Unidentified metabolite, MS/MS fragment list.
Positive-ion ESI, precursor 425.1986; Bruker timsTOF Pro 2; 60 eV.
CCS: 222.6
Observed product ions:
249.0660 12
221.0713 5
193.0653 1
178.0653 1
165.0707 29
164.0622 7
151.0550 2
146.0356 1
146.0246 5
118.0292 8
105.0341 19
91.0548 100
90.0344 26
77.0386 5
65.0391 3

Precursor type [M+H]+; M(neutral) = 425.1986 - 1.0073 = 424.1913 Da.
Formula: C26H24N4O2, +3.3 ppm, RDBE 17 (one of 141 candidates at 10 ppm).
Fragment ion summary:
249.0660 C15H9N2O2+, loss of C11H16N2
221.0713 C14H9N2O+, loss of C12H16N2O
118.0292 C7H4NO+, loss of C19H21N3O
105.0341 C7H5O+, loss of C19H20N4O; benzoyl
91.0548 C7H7+, loss of C19H18N4O2; benzyl/tropylium
90.0344 C6H4N+, loss of C20H21N3O2
77.0386 C6H5+, loss of C20H20N4O2; phenyl
65.0391 C5H5+, loss of C21H20N4O2
Identified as O=C(c1ccc(-c2nnc(-c3ccccc3)o2)cc1)N1CCN(Cc2ccccc2)CC1 (molecular formula C26H24N4O2).
